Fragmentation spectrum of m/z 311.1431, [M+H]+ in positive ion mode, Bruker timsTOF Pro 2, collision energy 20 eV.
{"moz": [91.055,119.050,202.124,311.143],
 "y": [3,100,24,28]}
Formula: C15H22N2O3S
Precursor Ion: C15H23N2O3S+
Fragments: 202.124 C13H16NO+; 119.050 C8H7O+; 91.055 C7H7+
Smiles: c1cc(C(=O)N2CCC(N(C)S(C)(=O)=O)CC2)ccc1C
